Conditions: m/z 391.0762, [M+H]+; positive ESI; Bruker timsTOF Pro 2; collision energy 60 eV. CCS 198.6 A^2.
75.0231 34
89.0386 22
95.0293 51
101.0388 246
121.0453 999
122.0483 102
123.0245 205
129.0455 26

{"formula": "C18H15FN2O5S", "fragments": "101.0388 C8H5+; 95.0293 C6H4F+; 75.0231 C6H3+", "name": "[5-(4-fluorophenyl)-1,3-oxazol-2-yl]methyl 2-methyl-5-sulfamoylbenzoate", "smiles": "Cc1ccc(S(N)(=O)=O)cc1C(=O)OCc1ncc(-c2ccc(F)cc2)o1"}
